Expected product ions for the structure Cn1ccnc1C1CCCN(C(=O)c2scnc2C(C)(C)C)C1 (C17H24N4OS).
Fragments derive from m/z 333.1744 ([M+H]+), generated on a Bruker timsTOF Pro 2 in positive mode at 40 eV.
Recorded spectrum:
strong (30-100%): [140.053 [C7H10NS+], 168.048 [C8H10NOS+]]
medium (5-30%): [113.042, 192.114 [C10H14N3O+], 333.175 [C17H25N4OS+]]
weak (0-5%): [96.081 [C6H10N+], 107.073 [C7H9N+], 126.037 [C6H8NS+], 150.038 [C8H8NS+], 166.135 [C9H16N3+], 170.045]
CCS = 176.9
